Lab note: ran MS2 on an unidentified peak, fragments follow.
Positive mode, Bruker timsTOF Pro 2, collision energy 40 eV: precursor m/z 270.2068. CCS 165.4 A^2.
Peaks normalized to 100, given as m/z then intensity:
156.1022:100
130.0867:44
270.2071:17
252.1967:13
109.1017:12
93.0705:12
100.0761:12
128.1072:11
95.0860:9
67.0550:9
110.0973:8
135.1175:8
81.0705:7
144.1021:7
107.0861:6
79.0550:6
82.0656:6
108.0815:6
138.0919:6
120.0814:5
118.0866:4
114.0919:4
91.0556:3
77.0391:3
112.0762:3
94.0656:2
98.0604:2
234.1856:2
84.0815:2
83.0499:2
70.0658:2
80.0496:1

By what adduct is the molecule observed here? [M+H]+
Neutral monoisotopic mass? 269.1991
Proposed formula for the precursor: C15H28NO3+
For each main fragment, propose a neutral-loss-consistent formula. 252.1967 C15H26NO2+, 156.1022 C8H14NO2+, 130.0867 C6H12NO2+
Fragment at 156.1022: C8H14NO2+
Neutral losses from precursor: H2O (water) to 252.1967
Which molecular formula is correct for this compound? C15H27NO3
Unsaturation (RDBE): 3
Functional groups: alcohol, tertiary amine, pyrrolidine
Any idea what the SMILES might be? OCC1CC(O)CN1CC1CCC2(CCCCC2)O1
